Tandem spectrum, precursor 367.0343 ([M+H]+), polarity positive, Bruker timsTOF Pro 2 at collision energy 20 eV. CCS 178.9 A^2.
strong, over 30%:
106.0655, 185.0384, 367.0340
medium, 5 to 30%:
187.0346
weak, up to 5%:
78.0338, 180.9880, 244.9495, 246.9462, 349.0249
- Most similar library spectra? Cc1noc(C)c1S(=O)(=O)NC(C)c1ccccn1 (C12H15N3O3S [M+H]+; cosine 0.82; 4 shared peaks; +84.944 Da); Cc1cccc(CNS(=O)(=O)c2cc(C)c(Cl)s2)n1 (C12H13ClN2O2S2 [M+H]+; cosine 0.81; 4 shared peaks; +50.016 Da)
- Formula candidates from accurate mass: C12H12ClFN2O8 (+1.1 ppm), C16H15ClN2O2S2 (+1.8 ppm), C14H3F5N6O (-5.0 ppm), C17H7F5N2S (+5.5 ppm); 177 CHNOPSFCl formulas within 10 ppm
- Predicted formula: C16H15ClN2O2S2
- Identify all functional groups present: sulfonamide, benzene ring, pyridine, thiophene, aryl chloride
- Assigned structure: S(=O)(=O)(NC(C)c1ccccn1)c1c(C)sc2ccc(Cl)cc12
